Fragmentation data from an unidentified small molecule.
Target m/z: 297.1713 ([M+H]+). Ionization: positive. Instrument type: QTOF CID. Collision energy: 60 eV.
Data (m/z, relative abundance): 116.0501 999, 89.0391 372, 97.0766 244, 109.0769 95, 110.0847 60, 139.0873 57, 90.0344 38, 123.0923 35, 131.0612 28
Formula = C17H20N4O
Smiles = Cc1n[nH]c(C)c1C1COCCN1Cc1cccc(C#N)c1
